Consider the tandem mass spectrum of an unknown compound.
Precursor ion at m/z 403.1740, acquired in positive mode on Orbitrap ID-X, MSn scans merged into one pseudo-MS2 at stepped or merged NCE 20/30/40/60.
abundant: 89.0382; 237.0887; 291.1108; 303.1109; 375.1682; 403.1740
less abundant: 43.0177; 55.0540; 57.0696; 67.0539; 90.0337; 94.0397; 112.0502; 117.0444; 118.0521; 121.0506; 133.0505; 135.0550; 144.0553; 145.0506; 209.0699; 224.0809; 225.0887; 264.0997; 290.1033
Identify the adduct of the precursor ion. [M+H]+. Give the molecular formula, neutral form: C19H18N10O. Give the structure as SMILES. c1nn(C2CCOCC2)cc1Nc1ncc2nnn(-c3ccc4cn[nH]c4c3)c2n1. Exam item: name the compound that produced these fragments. GCN2-IN-1.
